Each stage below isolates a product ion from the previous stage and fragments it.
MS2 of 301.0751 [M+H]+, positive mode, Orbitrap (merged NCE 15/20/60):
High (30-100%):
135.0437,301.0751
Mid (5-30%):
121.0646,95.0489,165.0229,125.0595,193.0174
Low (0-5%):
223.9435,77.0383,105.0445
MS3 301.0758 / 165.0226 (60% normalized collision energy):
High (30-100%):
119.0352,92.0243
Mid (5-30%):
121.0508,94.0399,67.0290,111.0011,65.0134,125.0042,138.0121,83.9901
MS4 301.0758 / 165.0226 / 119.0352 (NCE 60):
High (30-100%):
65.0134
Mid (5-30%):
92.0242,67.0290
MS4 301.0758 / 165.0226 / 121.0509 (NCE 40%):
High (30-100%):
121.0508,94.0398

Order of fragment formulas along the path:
C14H13N4O2S+, minus C8H8O2 gives C6H5N4S+, minus CH2S gives C5H3N4+
C14H13N4O2S+, minus C8H8O2 gives C6H5N4S+, minus CS gives C5H5N4+
{"formula": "C14H12N4O2S", "smiles": "COc1ccc(C(=O)CSc2ncnc3nc[nH]c23)cc1"}
